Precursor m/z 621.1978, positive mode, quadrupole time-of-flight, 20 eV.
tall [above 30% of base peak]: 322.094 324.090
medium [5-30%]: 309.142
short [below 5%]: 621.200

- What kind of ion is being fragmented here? [2M+Na]+
- From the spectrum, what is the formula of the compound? C13H18ClN3O3
